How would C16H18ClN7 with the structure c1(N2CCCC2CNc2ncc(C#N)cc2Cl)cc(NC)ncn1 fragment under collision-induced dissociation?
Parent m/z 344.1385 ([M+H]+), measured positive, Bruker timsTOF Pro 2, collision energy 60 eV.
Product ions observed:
81.045   100, 163.098   92, 149.084   83, 191.130   64, 137.083   55, 109.064   46, 166.017   45, 135.067   37, 136.990   32, 123.077   30, 192.033   26, 108.056   19, 122.072   13, 83.061   13, 178.017   12, 84.081   12, 164.119   12, 156.056   11, 95.061   10, 136.087   10
